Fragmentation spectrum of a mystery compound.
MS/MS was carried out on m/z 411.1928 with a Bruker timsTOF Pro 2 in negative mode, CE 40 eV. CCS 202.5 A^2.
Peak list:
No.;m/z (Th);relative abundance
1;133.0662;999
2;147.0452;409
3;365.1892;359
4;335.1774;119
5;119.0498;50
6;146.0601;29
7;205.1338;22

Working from [M+HCOO]-: M = 411.1928 - 44.9982 = 366.1946 Da.
formula_candidates=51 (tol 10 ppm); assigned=C22H26N2O3; error=+0.7 ppm; rdbe=11
Working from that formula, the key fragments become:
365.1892 C22H25N2O3-, loss of formic acid from the adduct (CH2O2)
335.1774 C21H23N2O2-, loss of C2H4O3
147.0452 C9H7O2-, loss of C14H20N2O3
133.0662 C9H9O-, loss of C14H18N2O4
119.0498 C8H7O-, loss of C15H20N2O4
Candidate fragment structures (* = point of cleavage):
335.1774 *c1ccccc1CC(*)C(=O)NCc1cccc(C(=O)NC(C)CC)c1
133.0662 *C1COc2ccccc2C1
Compound: CCC(C)NC(=O)c1cccc(CNC(=O)C2COc3ccccc3C2)c1; Formula: C22H26N2O3
